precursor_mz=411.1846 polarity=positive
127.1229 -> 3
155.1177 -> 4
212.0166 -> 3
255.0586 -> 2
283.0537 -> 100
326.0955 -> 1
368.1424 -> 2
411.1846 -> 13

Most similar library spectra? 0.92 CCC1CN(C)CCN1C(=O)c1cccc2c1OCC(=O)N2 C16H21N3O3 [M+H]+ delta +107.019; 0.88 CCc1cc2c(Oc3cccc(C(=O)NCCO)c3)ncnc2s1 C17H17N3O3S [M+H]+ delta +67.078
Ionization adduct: [M+H]+
Possible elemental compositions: C22H26N4O2S (-0.8 ppm), C10H26F3N8O4P (+1.6 ppm), C15H31F4N2O2PS (-1.6 ppm); 64 CHNOPSFCl formulas within 5 ppm
Top-ranked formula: C22H26N4O2S
Formula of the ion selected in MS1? C22H27N4O2S+
Q: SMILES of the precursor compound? CCCN1CCN(C(=O)c2ccc3c(c2)Sc2ncccc2C(=O)N3CC)CC1
What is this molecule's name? 6-ethyl-9-[(4-propylpiperazino)carbonyl]pyrido[2,3-b][1,5]benzothiazepin-5(6H)-one
MS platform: Orbitrap ID-X
Which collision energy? NCE 30
